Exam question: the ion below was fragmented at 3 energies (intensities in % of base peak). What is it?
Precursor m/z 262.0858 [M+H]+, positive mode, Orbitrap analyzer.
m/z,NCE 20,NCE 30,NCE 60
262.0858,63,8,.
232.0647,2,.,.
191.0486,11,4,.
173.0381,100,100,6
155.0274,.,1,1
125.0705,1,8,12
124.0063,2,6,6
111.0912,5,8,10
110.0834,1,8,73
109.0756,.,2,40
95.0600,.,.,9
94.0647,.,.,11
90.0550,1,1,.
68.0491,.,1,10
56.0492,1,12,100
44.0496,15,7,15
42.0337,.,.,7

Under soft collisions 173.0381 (C6H9N2O2S+) leads; under hard collisions 56.0492 (C3H6N+) leads.
Fragments	173.0381 C6H9N2O2S+, 111.0912 C6H11N2+, 110.0834 C6H10N2+, 109.0756 C6H9N2+, 94.0647 C6H8N+, 56.0492 C3H6N+, 44.0496 C2H6N+
Formula	C9H15N3O4S
Smiles	Cc1nn(C)c(C)c1S(=O)(=O)N(C)CC(=O)O
